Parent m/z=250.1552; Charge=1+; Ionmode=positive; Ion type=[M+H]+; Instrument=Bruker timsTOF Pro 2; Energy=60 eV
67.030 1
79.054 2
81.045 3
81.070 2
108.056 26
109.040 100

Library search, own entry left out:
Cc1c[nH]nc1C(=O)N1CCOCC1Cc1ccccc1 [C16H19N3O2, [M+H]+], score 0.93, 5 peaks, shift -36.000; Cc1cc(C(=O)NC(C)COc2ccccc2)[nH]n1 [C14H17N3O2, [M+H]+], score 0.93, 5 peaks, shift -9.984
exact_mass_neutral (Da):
249.1477
Candidate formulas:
C13H19N3O2 (+0.8 ppm), C8H20ClN7 (+4.2 ppm), C12H24ClNO2 (-6.6 ppm); 5 CHNOPSFCl formulas within 10 ppm
So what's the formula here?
C13H19N3O2
Parent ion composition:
C13H20N3O2+
Peak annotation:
109.040 C5H5N2O+; 108.056 C5H6N3+
In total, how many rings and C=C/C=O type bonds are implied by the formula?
6
What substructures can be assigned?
amide, morpholine, pyrazole
Give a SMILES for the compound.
Cc1cc(C(=O)N2CCOC3CCCCC32)[nH]n1
